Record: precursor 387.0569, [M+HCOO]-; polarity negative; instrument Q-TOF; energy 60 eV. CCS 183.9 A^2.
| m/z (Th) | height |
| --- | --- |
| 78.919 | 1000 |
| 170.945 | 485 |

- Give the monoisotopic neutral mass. 342.0579
- Formula: C14H19BrN2O3
- Major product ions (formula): 170.945 C6H4BrO-; 78.919 Br-
- Which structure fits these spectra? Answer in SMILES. CC(C)NC(=O)CNC(=O)CCOc1cccc(Br)c1
- Compound: 3-(3-bromophenoxy)-N-{[(propan-2-yl)carbamoyl]methyl}propanamide
